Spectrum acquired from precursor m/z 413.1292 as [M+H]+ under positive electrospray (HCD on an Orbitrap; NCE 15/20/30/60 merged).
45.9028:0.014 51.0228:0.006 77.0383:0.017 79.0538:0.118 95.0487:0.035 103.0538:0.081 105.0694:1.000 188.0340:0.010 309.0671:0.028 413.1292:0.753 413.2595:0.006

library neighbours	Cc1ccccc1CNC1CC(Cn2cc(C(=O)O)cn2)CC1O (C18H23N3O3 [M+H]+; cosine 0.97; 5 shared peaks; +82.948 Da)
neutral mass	412.1223
candidate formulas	C16H29Cl2F3O2S (+0.4 ppm), C25H17FN2O3 (-1.0 ppm), C19H31Cl2FS2 (-2.2 ppm), C14H27F3O6S2 (+4.4 ppm); 105 CHNOPSFCl formulas within 5 ppm
formula	C25H17FN2O3
groups	benzene ring, pyrimidine, aryl fluoride
smiles	c1ccc(-c2nc3oc4ccccc4c(=O)c3c(=O)n2CCc2ccccc2)c(F)c1
